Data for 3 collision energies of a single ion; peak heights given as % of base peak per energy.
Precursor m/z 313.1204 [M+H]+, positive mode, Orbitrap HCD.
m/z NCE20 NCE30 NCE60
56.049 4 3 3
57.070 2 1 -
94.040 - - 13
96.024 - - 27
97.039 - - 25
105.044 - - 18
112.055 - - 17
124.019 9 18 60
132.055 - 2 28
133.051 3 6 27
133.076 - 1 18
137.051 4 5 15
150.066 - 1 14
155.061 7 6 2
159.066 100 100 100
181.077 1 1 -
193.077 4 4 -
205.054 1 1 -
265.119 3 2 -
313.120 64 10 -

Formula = C15H13FN6O
Smiles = CN(C(=O)c1ccncc1F)C1CN(c2nccnc2C#N)C1
